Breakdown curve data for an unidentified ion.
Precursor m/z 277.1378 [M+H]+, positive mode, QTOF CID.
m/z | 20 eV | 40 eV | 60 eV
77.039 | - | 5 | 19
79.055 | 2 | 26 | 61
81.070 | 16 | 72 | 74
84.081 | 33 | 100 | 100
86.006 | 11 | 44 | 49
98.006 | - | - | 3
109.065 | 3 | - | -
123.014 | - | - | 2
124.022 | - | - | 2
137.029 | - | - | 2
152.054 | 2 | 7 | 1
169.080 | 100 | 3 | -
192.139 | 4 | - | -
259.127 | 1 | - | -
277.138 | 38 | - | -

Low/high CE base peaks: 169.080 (C8H13N2S+) / 84.081 (C5H10N+).
- Suggest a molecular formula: C15H20N2OS
- What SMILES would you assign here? O=C(C1CC=CCC1)N1CCCCC1c1nccs1
